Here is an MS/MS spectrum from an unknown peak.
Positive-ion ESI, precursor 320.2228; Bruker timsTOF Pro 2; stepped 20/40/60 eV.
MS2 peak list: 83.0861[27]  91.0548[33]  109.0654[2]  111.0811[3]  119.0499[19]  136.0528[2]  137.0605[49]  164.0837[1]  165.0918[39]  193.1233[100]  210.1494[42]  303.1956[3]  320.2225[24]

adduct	[M+H]+
formula	C19H29NO3
name	N-[2-(3,4-diethoxyphenyl)ethyl]cyclohexanecarboxamide
smiles	CCOc1ccc(CCNC(=O)C2CCCCC2)cc1OCC
